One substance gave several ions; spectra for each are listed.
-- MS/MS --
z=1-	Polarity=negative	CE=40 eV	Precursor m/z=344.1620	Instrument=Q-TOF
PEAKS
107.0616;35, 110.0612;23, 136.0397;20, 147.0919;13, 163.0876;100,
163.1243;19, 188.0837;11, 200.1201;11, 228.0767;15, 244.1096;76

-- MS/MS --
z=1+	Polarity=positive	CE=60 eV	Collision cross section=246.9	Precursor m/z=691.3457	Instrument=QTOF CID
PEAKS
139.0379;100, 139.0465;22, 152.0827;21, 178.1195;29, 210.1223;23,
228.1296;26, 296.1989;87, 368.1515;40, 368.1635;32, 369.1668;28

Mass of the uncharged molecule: 345.1693 from 344.1620 as [M-H]-, 345.1692 from 691.3457 as [2M+H]+.
Which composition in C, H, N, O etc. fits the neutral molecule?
C18H23N3O4
For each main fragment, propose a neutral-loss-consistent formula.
from the [2M+H]+ precursor, 152.0827 C7H10N3O+, 139.0379 C7H7O3+
Please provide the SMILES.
Cc1oc(CNC(=O)c2cc(C3CC3)n(C(C)(C)C)n2)cc1C(=O)O
